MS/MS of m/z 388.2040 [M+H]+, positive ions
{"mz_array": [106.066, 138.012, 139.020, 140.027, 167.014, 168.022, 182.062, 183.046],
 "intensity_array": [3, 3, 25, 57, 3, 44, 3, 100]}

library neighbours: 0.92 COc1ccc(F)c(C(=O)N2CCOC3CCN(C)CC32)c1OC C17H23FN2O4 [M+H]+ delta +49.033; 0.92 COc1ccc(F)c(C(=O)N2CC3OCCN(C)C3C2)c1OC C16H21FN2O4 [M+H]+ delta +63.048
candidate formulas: C14H26FN9OS (+0.6 ppm), C21H26FN3O3 (+2.3 ppm), C16H27ClFN7O (+4.5 ppm), C16H32F3N3S2 (-5.8 ppm); 74 CHNOPSFCl formulas within 10 ppm
formula: C21H26FN3O3
smiles: COc1ccc(F)c(C(=O)NC2CCN(CCc3ccncc3)CC2)c1OC
instrument: Bruker timsTOF Pro 2
collision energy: 60 eV
ccs: 189.5
